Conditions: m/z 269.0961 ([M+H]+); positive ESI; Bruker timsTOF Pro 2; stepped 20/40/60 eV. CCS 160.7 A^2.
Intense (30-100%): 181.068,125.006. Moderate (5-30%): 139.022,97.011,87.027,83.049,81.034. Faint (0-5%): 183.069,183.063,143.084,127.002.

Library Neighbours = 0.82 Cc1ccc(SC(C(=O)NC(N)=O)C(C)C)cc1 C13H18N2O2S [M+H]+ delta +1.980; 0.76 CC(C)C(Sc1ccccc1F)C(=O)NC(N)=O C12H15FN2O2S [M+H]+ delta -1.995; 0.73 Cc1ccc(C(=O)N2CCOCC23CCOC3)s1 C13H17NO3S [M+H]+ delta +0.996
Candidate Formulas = C12H13F5O (+0.6 ppm), C12H16N2O3S (+2.5 ppm), C17H13FO2 (-4.2 ppm), C10H13FN6S (-6.8 ppm), C14H17ClO3 (+8.2 ppm); 28 CHNOPSFCl formulas within 10 ppm
Formula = C12H16N2O3S
Precursor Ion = C12H17N2O3S+
Rdbe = 6
Smiles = CC(C)C(Sc1ccc(O)cc1)C(=O)NC(N)=O
